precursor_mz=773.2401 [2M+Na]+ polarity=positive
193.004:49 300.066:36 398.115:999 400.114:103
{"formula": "C18H21N3O4S", "fragments": "300.066 C14H15NNaO3S+, 193.004 C6H6N2NaO2S+", "smiles": "O=C(CSCC(=O)N(Cc1cccc(O)c1)C1CC1)Nc1cc(C)on1", "instrument": "Bruker timsTOF Pro 2", "collision_energy": "stepped 20/40/60 eV", "ccs": "262.5"}
